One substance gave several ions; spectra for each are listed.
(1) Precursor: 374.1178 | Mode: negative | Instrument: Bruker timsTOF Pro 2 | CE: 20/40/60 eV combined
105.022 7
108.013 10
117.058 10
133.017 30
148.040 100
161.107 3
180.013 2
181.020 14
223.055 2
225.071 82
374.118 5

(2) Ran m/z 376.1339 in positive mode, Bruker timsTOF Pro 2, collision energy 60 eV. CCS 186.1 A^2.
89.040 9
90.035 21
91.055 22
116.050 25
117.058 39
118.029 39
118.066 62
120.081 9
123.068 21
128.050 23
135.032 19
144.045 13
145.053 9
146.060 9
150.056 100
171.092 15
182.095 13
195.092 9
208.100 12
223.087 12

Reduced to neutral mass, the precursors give 375.1251 from 374.1178 as [M-H]-; 375.1266 from 376.1339 as [M+H]+.
1. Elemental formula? C18H21N3O4S
2. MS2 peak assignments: from the [M-H]- precursor, 181.020 C8H7NO2S-, 148.040 C8H6NO2-, 133.017 C7H3NO2-, 108.013 C2H6NO2S-, 105.022 C6H3NO-
3. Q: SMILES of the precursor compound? CCNS(=O)(=O)c1ccc2c(c1)N(C(=O)Cc1ccc(OC)cn1)CC2
